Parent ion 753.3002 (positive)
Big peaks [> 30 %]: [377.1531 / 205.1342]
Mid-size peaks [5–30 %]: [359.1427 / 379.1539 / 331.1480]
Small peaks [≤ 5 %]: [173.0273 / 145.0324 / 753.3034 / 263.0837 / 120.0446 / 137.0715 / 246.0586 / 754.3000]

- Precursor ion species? [2M+H]+
- Molecule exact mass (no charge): 376.1457
- Which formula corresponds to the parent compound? C19H24N2O4S
- Fragmentation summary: 377.1531 C19H25N2O4S+; 359.1427 C19H23N2O3S+; 205.1342 C12H17N2O+
- SMILES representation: O=C(CC1(C(=O)O)CCSC1)Nc1ccc(C(=O)NC2CCCC2)cc1
- Instrument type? Bruker timsTOF Pro 2
- Which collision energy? 20/40/60 eV combined
- Collision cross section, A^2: 274.3
